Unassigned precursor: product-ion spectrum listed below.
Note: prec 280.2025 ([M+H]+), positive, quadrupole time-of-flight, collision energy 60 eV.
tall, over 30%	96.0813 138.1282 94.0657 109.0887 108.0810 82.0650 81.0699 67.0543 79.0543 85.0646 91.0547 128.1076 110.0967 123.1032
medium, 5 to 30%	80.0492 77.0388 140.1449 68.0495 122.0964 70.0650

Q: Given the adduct [M+H]+, what is the neutral mass? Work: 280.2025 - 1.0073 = 279.1952 Da.
At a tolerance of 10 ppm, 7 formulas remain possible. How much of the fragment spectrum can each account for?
C8H25N9S -0.5 ppm, 53%
C15H25N3O2 +2.0 ppm, 100%
C12H26FN3O3 -2.1 ppm, 14%
C13H30NO3P -4.0 ppm, 14%
C8H22FN9O +7.5 ppm, 57%
Peak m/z 138.1282 is consistent with C9H16N+, a subformula of C15H25N3O2 but not of C8H22FN9O.
We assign C15H25N3O2, which fits the MS/MS peaks best (+2.0 ppm; RDBE = 5).
Consistent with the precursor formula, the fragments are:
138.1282 C9H16N+, loss of C6H10N2O2
109.0887 C7H11N+, loss of C8H15N2O2
108.0810 C7H10N+, loss of C8H16N2O2
96.0813 C6H10N+, loss of C9H16N2O2
94.0657 C6H8N+, loss of C9H18N2O2
82.0650 C5H8N+, loss of C10H18N2O2
81.0699 C6H9+, loss of C9H17N3O2
Interpreted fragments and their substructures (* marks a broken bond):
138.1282 *CN1CCCC1(C*)CCC
109.0887 *N1CCCC1(*)CCC
108.0810 *N1CCCC1(*)CCC
Assigned: 3-cyclopropyl-5-{[2-(methoxymethyl)-2-propylpyrrolidin-1-yl]methyl}-1,2,4-oxadiazole / C15H25N3O2 / CCCC1(COC)CCCN1Cc1nc(C2CC2)no1
